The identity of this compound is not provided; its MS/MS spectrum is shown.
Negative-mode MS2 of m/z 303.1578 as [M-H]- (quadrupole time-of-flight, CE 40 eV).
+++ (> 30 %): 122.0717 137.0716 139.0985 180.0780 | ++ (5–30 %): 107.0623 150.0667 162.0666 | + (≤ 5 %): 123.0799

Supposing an [M-H]- ion, M works out to 303.1578 + 1.0073 = 304.1651 Da.
Taking C14H20N6O2 from the 23 candidates at 10 ppm (+1.0 ppm error, RDBE 8).
Here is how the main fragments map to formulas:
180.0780 C8H10N3O2-, loss of C6H9N3
162.0666 C8H8N3O-, loss of C6H11N3O
150.0667 C7H8N3O-, loss of C7H11N3O
139.0985 C6H11N4-, loss of C8H8N2O2
137.0716 C7H9N2O-, loss of C7H10N4O
122.0717 C6H8N3-, loss of C8H11N3O2
107.0623 C6H7N2-, loss of C8H12N4O2
Fragment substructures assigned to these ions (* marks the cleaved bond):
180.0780 *NC(=O)c1c[nH]nc1C1CCOC1
139.0985 *NC(C)c1n[nH]c(CC)n1
137.0716 *c1c[nH]nc1C1CCOC1
122.0717 *C(C)c1n[nH]c(CC)n1
All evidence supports C14H20N6O2 with the connectivity CCc1nc(C(C)NC(=O)c2c[nH]nc2C2CCOC2)n[nH]1.
Why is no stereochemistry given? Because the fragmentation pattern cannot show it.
